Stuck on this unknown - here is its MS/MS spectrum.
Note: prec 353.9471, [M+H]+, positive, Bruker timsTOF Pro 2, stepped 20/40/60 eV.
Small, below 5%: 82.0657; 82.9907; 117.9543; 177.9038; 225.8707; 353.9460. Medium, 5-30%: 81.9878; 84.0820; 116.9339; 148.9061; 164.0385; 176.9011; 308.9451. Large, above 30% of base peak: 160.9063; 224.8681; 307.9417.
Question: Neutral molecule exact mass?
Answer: 352.9391
Question: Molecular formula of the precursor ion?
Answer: C10H13BrNO4S2+
Question: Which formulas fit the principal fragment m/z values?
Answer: 307.9417 C9H11BrNO2S2+, 224.8681 C4H2BrO2S2+, 160.9063 C4H2BrS+
Question: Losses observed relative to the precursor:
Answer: CH2O2 (formic acid (or H2O + CO)) to 307.9417
Question: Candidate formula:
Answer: C10H12BrNO4S2
Question: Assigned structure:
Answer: CC1CCC(C(=O)O)N1S(=O)(=O)c1sccc1Br
